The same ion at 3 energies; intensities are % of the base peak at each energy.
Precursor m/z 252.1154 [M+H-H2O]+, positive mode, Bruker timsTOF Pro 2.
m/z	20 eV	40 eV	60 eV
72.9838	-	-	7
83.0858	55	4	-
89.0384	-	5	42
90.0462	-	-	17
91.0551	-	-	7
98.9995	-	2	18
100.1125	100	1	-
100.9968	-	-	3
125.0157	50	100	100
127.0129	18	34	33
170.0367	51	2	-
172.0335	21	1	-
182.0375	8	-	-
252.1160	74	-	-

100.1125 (C6H14N+) dominates at low energy and 125.0157 (C7H6Cl+) at high energy.
{"formula": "C14H20ClNO2", "smiles": "CC(C)CC(O)CNC(=O)Cc1ccccc1Cl"}
